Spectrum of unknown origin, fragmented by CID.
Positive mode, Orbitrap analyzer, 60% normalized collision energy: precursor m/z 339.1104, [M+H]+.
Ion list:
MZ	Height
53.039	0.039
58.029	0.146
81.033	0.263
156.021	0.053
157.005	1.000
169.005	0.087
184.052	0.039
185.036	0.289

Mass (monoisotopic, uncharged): 338.1033. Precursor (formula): C16H20ClN2O4+. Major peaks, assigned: 185.036 C9H10ClO2+; 184.052 C9H11ClNO+; 169.005 C8H6ClO2+; 156.021 C7H7ClNO+; 81.033 C5H5O+; 58.029 C2H4NO+; 53.039 C4H5+. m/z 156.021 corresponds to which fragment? C7H7ClNO+. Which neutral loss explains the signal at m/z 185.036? C7H10N2O2. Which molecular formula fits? C16H19ClN2O4. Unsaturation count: 8. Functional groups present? amide; secondary amine; benzene ring; furan; aryl chloride. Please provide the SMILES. CCOc1cc(CNCc2ccco2)cc(Cl)c1OCC(N)=O.
